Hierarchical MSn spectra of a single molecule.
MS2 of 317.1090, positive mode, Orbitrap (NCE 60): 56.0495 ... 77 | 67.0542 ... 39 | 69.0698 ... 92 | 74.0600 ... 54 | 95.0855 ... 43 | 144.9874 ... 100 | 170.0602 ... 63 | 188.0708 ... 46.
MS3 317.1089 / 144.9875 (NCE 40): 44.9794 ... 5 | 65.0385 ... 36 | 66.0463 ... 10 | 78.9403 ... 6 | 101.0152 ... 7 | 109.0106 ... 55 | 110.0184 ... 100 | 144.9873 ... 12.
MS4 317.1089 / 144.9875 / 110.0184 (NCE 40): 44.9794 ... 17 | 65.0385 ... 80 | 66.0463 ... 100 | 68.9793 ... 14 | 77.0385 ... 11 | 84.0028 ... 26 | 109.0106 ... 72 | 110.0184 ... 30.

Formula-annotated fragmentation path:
C14H22ClN2O2S+, minus C8H16N2O2 gives C6H6ClS+, minus Cl gives C6H6S+
1. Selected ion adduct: [M+H]+
2. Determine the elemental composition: C14H21ClN2O2S
3. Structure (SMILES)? CC1(C)CC(NC(=O)NCCc2ccc(Cl)s2)CCO1
